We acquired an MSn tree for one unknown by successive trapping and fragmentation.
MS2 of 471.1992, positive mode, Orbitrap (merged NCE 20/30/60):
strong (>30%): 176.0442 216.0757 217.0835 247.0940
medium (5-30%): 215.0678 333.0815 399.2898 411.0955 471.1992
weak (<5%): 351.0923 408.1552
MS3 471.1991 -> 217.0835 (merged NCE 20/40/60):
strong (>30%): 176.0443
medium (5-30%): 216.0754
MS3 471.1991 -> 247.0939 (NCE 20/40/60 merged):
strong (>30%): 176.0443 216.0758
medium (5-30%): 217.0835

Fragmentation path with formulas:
C24H32NaO8+ -(C13H18O5)-> C11H14NaO3+
C24H32NaO8+ -(C12H16O4)-> C12H16NaO4+
Question: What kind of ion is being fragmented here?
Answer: [M+Na]+
Question: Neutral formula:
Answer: C24H32O8
Question: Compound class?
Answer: Organic oxygen compounds > Organooxygen compounds
Question: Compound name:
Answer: Asatone
Question: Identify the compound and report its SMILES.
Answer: C=CCC1=CC2(OC)C(=O)C(OC)(OC)C1C1C(OC)(OC)C(=O)C(OC)=CC12CC=C
